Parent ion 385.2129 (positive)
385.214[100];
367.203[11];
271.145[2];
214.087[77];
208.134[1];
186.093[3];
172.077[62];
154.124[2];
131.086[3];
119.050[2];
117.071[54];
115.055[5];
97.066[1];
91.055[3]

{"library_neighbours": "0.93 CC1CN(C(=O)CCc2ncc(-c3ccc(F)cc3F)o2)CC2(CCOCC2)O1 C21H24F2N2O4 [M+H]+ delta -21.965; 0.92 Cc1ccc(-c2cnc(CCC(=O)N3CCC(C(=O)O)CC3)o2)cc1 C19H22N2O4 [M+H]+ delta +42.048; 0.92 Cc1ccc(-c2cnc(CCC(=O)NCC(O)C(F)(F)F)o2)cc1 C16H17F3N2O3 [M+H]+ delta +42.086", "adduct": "[M+H]+", "neutral_mass": "384.2049", "formula": "C22H28N2O4", "fragments": "367.203 C22H27N2O3+, 214.087 C13H12NO2+, 172.077 C11H10NO+, 91.055 C7H7+", "neutral_losses": "H2O (water) to 367.203", "smiles": "Cc1ccc(-c2cnc(CCC(=O)N3CC(C)OC4(CCOCC4)C3)o2)cc1", "instrument": "Bruker timsTOF Pro 2", "collision_energy": "stepped 20/40/60 eV", "ccs": "204.0"}
